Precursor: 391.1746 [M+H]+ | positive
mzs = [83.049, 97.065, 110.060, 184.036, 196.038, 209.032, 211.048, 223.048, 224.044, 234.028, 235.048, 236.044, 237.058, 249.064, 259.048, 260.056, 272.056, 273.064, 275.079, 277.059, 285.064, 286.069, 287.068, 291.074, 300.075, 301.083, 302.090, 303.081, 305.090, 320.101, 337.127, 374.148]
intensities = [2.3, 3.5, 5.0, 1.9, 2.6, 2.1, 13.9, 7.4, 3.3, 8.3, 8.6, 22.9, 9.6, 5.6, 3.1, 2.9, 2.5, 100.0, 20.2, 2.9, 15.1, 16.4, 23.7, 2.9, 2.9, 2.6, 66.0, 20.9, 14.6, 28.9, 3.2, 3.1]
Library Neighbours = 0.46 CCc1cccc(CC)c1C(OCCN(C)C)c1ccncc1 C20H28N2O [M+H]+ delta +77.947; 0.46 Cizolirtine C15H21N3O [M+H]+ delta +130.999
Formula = C20H21F3N4O
Precursor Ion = C20H22F3N4O+
Groups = alcohol; secondary amine; nitrile; benzene ring; pyridine; piperidine; aryl fluoride
Smiles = N#Cc1cnc2c(F)c(F)c(F)cc2c1N1CCC(CO)(NCC2CC2)CC1
Instrument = Bruker timsTOF Pro 2
Collision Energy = 40 eV
Ccs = 187.7
